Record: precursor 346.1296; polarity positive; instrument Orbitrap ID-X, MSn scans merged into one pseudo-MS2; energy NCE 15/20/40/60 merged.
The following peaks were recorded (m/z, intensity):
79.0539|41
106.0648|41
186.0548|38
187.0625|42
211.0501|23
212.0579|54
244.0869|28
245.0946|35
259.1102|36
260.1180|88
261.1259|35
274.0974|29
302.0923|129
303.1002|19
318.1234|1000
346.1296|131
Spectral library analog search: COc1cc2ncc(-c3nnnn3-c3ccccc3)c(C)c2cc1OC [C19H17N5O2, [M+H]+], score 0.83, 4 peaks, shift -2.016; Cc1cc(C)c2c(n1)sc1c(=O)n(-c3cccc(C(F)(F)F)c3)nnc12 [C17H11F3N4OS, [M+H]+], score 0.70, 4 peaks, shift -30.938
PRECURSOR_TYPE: [M+H]+
Neutral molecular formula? C19H15N5O2
Interpreted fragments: 186.0548 C11H8NO2+; 79.0539 C6H7+
If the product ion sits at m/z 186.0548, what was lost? C8H8N4
Q: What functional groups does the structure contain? benzene ring; pyridine
Compound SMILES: Cc1ccc(-n2nnnc2-c2cnc3cc4c(cc3c2C)OCO4)cc1
